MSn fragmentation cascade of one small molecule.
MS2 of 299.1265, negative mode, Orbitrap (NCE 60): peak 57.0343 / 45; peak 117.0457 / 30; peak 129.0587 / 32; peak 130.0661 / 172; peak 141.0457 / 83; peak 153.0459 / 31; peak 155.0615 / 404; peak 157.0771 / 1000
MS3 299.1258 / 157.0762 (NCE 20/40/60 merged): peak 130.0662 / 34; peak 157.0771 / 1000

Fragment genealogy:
C14H15N6O2-, minus C4H6N4O2 gives C10H9N2-
ADDUCT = [M-H]-
FORMULA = C14H16N6O2
SMILES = CC1=C(C(=O)OC(C)C)C(c2cccnc2)n2nnnc2N1
NAME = isopropyl 5-methyl-7-(3-pyridinyl)-4,7-dihydrotetraazolo[1,5-a]pyrimidine-6-carboxylate
